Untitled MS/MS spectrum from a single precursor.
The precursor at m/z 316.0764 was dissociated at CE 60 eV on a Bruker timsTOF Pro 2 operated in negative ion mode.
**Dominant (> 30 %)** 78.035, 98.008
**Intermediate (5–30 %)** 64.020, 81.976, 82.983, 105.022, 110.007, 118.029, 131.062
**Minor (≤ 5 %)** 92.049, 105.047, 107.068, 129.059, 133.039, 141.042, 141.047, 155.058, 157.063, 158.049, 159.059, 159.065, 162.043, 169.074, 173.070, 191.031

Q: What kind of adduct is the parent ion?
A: [M-H]-
Q: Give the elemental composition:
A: C15H15N3O3S
Q: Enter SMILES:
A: Cc1cnc(C(NC(=O)c2cccc(C(=O)O)n2)C2CC2)s1
